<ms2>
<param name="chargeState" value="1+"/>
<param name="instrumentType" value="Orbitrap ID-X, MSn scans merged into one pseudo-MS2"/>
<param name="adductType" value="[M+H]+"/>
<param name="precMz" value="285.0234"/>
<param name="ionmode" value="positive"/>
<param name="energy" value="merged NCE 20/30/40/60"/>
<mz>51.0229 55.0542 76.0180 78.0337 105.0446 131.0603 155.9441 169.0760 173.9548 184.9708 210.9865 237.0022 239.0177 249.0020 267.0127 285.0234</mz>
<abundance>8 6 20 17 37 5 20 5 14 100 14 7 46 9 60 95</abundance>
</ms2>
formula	C11H13BrN2O2
precursor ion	C11H14BrN2O2+
fragments	267.0127 C11H12BrN2O+, 239.0177 C10H12BrN2+, 184.9708 C6H6BrN2+, 155.9441 C5H3BrN+, 105.0446 C6H5N2+
smiles	O=C(O)C1CCN(c2cccc(Br)n2)CC1
